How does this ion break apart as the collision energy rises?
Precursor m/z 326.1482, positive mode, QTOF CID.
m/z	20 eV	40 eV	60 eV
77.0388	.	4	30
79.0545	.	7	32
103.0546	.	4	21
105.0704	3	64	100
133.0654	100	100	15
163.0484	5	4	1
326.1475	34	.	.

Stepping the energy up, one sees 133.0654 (C9H9O+) lose its lead to 105.0704 (C8H9+).
Which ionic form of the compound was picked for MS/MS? [M+H]+. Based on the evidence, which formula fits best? C16H18F3N3O. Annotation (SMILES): c1cnc(CN(C)C(=O)c2cccc(C)c2C)n1CC(F)(F)F.
